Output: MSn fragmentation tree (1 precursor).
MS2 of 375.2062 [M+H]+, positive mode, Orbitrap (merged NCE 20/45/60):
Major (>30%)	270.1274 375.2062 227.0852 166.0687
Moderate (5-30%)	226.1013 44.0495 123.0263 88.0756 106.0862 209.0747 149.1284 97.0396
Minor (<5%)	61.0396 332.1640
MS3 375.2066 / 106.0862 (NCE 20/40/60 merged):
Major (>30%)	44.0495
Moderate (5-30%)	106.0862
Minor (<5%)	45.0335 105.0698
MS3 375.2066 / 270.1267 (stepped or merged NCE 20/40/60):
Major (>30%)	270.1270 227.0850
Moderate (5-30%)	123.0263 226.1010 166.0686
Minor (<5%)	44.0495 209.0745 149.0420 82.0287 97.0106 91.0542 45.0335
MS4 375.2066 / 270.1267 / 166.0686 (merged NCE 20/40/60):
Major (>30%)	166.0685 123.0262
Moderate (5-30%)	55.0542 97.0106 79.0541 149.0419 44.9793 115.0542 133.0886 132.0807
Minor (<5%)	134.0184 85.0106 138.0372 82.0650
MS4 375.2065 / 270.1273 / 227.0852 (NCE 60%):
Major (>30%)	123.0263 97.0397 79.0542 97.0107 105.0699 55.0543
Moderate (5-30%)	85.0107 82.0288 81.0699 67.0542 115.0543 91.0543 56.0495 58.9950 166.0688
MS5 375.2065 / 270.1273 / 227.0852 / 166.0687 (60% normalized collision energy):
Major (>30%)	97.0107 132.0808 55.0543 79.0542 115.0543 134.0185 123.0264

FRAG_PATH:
C16H31N4O4S+, minus C12H19N3O2S gives C4H12NO2+
C16H31N4O4S+, minus C4H11NO2 gives C12H20N3O2S+, minus C3H8N2O2 gives C9H12NS+
C16H31N4O4S+, minus C4H11NO2 gives C12H20N3O2S+, minus C2H5N gives C10H15N2O2S+, minus CH3NO2 gives C9H12NS+
formula	C16H30N4O4S
smiles	NCCOCCOCCNC(=O)CCCCC1SCC2NC(=O)NC21
